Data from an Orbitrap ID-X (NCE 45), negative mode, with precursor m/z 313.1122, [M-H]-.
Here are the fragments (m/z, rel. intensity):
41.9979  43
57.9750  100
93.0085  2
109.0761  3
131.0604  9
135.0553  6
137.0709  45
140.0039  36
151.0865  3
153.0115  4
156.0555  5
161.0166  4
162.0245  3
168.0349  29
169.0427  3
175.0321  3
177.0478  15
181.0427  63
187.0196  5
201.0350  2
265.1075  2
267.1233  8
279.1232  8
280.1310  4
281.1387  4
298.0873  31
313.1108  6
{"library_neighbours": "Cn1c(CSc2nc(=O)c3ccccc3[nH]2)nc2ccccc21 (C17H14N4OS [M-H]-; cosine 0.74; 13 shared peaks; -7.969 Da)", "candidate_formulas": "C16H18N4OS (-2.1 ppm), C16H24ClO2P (-2.4 ppm), C8H20ClFN8S (-3.0 ppm), C17H24Cl2O (-3.0 ppm), C8H17ClF2N8O (+4.1 ppm); 21 CHNOPSFCl formulas within 5 ppm", "formula": "C16H18N4OS", "fragments": "298.0873 C15H14N4OS-; 181.0427 C8H9N2OS-; 140.0039 C5H4N2OS-; 137.0709 C7H9N2O-; 41.9979 CNO-", "smiles": "CCCc1cc(=O)nc(SCc2nc3ccccc3n2C)[nH]1"}
